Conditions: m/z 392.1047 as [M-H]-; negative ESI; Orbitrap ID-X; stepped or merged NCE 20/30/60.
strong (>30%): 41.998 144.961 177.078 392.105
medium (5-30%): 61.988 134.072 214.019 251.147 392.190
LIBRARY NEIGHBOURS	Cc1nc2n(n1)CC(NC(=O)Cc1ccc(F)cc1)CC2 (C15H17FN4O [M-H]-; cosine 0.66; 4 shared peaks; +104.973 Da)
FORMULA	C18H21Cl2N5O
FRAGMENTS	177.078 C8H9N4O-; 144.961 C6H3Cl2-; 41.998 CNO-
DIAGNOSTIC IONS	41.998 = cyanate
RDBE	10
SMILES	Cc1nc2n(n1)CC(NC(=O)N1CCCC1c1ccc(Cl)c(Cl)c1)CC2
